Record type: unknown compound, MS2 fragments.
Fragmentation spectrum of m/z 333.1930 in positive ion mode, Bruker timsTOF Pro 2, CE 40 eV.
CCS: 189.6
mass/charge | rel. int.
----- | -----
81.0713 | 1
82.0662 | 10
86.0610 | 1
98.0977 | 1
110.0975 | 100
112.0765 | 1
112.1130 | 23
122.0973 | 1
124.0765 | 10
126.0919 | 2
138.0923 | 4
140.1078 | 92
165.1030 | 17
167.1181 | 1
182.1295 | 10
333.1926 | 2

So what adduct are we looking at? [M+H]+
What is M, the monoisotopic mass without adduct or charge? 332.1848
What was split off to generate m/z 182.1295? C8H9NO2
Predicted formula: C17H24N4O3
Does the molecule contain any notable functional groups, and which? tertiary amine; piperidine; morpholine
Elucidated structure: Cc1noc(C)c1C(C)c1nc(C2CN3CCCCC3CO2)no1
